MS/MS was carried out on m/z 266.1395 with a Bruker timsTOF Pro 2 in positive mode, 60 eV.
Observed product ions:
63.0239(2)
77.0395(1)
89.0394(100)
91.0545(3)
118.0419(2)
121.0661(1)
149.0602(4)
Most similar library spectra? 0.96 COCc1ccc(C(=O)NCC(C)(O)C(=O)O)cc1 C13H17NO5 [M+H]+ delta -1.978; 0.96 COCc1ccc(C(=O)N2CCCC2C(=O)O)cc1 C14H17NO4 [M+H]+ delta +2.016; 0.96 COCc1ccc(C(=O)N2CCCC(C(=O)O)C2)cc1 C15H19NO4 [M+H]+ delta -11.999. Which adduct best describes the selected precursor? [M+H]+. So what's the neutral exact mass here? 265.1314. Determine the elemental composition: C14H19NO4. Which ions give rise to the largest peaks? 149.0602 C9H9O2+, 89.0394 C7H5+. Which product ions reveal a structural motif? 91.0545 = benzyl/tropylium. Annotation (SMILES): CCN(CCC(=O)O)C(=O)c1ccc(COC)cc1.
